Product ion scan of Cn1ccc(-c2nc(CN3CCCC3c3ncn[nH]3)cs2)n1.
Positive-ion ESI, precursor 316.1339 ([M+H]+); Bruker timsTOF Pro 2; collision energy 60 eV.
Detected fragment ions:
- Intense (30-100%): 108.0562 [C5H6N3+] 178.0440 [C8H8N3S+]
- Moderate (5-30%): 70.9957
- Faint (0-5%): 81.0455 [C4H5N2+] 107.0611 [C6H7N2+] 122.0713 [C6H8N3+] 134.0719 [C7H8N3+] 137.0175 [C6H5N2S+] 151.0326 [C7H7N2S+]
